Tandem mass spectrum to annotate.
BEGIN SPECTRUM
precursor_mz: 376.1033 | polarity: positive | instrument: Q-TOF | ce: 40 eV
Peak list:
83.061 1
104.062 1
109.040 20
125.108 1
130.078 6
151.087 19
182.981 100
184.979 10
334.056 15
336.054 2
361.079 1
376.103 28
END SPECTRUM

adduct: [M+H]+
neutral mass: 375.0946
precursor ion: C18H23BrN3O+
fragments: 334.056 C15H17BrN3O+; 182.981 C8H8Br+; 151.087 C8H11N2O+; 130.078 C10H10+; 109.040 C5H5N2O+
neutral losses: C3H6 (propene) to 334.056
formula: C18H22BrN3O
rdbe: 9
groups: amide; benzene ring; pyrazole; aryl bromide
name: 6-bromo-2-[1-methyl-3-(propan-2-yl)-1H-pyrazole-5-carbonyl]-2,3,4,5-tetrahydro-1H-2-benzazepine
smiles: CC(C)c1cc(C(=O)N2CCCc3c(Br)cccc3C2)n(C)n1
